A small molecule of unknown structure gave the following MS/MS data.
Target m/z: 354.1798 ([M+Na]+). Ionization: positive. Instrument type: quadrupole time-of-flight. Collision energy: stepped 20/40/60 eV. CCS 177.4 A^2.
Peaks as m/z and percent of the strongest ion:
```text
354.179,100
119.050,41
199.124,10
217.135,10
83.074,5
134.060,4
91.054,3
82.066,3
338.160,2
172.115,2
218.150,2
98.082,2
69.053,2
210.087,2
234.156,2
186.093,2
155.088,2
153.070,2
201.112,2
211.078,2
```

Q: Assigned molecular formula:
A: C18H25N3O3
Q: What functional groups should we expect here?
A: amide; benzene ring; piperidine
Q: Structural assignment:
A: CC(C)(NC(=O)C1CCCN(C(=O)Cc2ccccc2)C1)C(N)=O
